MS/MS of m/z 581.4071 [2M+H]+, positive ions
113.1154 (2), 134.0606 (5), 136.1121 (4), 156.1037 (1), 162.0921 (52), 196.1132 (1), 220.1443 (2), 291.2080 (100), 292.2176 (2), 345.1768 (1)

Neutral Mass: 290.1994
Formula: C17H26N2O2
Fragments: 291.2080 C17H27N2O2+, 162.0921 C10H12NO+, 136.1121 C9H14N+, 134.0606 C8H8NO+
Smiles: CN(C(=O)c1ccn(C)c1C1CCC1)C1CCCCC1O
Instrument: Bruker timsTOF Pro 2
Collision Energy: 20/40/60 eV combined
Ccs: 237.6
